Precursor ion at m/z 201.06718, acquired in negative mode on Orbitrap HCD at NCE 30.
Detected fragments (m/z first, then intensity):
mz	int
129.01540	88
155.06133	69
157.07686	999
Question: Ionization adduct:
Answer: [M-H]-
Question: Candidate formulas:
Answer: C11H10N2O2 (+1.1 ppm), C6H13F3N2S (-3.5 ppm), C8H11FN2O3 (-4.5 ppm); 4 CHNOPSFCl formulas within 5 ppm
Question: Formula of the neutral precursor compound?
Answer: C11H10N2O2
Question: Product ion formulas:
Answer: 157.07686 C10H9N2-, 155.06133 C10H7N2-
Question: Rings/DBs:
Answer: 8
Question: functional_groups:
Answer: carboxylic acid, pyridine, imidazole
Question: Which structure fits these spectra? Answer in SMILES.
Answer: O=C(O)c1ccc2nc(C3CC3)cn2c1
Question: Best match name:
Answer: 2-cyclopropylimidazo[1,2-a]pyridine-6-carboxylic acid
